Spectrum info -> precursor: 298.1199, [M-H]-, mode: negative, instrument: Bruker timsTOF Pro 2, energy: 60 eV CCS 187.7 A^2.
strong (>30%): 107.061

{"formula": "C16H17N3O3", "fragments": "107.061 C6H7N2-", "groups": "carboxylic acid; amide; benzene ring; pyrimidine", "smiles": "Cc1ncc(C(=O)Nc2ccc(C(C)C(=O)O)cc2)c(C)n1", "name": "2-[4-(2,4-dimethylpyrimidine-5-amido)phenyl]propanoic acid"}
